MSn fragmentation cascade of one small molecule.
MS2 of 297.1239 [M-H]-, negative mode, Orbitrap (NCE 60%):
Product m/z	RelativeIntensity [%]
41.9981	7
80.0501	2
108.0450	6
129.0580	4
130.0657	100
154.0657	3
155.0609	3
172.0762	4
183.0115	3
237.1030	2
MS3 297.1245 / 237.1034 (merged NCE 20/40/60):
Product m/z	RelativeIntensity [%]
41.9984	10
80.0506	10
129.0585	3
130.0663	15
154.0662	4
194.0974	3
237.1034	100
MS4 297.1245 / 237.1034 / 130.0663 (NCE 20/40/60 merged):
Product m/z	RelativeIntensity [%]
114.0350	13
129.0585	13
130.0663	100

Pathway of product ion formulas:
C17H17N2O3-, minus C2H4O2 gives C15H13N2O-, minus C6H5NO gives C9H8N-
1. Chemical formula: C17H18N2O3
2. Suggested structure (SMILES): c1(C)cccc2cc(C(=O)NC(COC)c3ccco3)[nH]c12
